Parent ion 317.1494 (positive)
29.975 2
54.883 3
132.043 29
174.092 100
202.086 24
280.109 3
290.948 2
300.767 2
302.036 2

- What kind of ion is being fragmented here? [M+H]+
- Which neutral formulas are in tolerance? C17H20N2O4 (-0.6 ppm), C10H25FN4O2S2 (+5.8 ppm), C11H22F2N2O6 (-7.8 ppm); 47 CHNOPSFCl formulas within 10 ppm
- Top-ranked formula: C17H20N2O4
- Which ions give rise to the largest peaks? 202.086 C12H12NO2+; 174.092 C11H12NO+; 132.043 C8H6NO+
- Write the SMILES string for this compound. O=C1Nc2ccccc2CC1CCC(=O)N1CCCC1C(=O)O
- Instrument: Bruker timsTOF Pro 2
- Which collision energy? 40 eV
- Collision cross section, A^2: 171.9
